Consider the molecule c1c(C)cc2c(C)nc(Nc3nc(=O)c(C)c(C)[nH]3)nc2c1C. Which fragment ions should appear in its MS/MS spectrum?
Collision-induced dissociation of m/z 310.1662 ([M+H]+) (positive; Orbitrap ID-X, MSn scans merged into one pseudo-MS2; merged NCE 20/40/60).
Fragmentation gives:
TALL [above 30% of base peak]: 171.0916; 188.1182; 189.1022; 213.1136; 310.1662. MEDIUM [5-30%]: 98.0598; 103.0541; 144.0807. SHORT [below 5%]: 115.0541; 117.0698; 130.0650; 141.0447; 143.0729; 156.0680; 172.0757; 214.0977.
